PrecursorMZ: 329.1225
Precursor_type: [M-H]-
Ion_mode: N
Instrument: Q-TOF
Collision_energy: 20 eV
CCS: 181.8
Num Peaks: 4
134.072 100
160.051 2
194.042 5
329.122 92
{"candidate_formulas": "C17H16F2N4O (+1.7 ppm), C18H25Cl2F (-5.9 ppm), C15H26Cl2F2O (-9.4 ppm); 59 CHNOPSFCl formulas within 10 ppm", "formula": "C17H16F2N4O", "smiles": "O=C(Nc1cnc(C2CC2)nc1)N1CCc2c(F)ccc(F)c2C1", "name": "N-(2-cyclopropylpyrimidin-5-yl)-5,8-difluoro-1,2,3,4-tetrahydroisoquinoline-2-carboxamide"}
